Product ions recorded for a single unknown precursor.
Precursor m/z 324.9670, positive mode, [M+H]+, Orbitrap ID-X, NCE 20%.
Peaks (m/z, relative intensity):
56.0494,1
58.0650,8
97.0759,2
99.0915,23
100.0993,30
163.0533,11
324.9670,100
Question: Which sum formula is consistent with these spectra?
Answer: C9H13BrN2O2S2
Question: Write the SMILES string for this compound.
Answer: CN1CCN(S(=O)(=O)c2ccc(Br)s2)CC1
